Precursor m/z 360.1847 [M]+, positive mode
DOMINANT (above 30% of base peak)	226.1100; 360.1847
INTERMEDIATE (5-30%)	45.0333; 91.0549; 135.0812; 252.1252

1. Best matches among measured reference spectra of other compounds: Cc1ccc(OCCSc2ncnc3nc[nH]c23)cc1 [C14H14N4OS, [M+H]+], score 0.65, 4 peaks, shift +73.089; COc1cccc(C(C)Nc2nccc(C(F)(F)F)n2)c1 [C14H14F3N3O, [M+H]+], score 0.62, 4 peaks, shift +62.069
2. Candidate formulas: C20H25FN2O3 (+0.9 ppm), C12H29FN4O5S (+2.7 ppm), C17H32ClF3S (-3.6 ppm); 28 CHNOPSFCl formulas within 5 ppm
3. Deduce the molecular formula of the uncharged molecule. C20H25FN2O3
4. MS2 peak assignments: 252.1252 C16H16N2O+, 226.1100 C14H14N2O+, 135.0812 C6H12FO2+, 91.0549 C4H8FO+, 45.0333 C2H5O+
5. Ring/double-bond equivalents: 9
6. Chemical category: Benzenoids > Benzene and substituted derivatives > Styrenes
7. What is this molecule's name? Flobetapir
8. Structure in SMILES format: CNc1ccc(C=Cc2ccc(OCCOCCOCCF)nc2)cc1
9. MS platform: Orbitrap ID-X
10. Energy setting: 20% (normalized)
